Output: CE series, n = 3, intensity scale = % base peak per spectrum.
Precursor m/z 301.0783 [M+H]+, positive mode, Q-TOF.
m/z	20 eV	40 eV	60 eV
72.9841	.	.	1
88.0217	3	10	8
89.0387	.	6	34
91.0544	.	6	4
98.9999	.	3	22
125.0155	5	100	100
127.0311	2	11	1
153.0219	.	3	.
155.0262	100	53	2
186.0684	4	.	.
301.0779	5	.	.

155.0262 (C8H8ClO+) rules the low-energy spectrum, and 125.0155 (C7H6Cl+) rules the high-energy one.
Neutral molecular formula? C13H17ClN2O2S
Predicted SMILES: COc1ccc(Cl)cc1CN(C)C(=O)C1CSCN1
State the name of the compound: N-[(5-chloro-2-methoxyphenyl)methyl]-N-methyl-1,3-thiazolidine-4-carboxamide
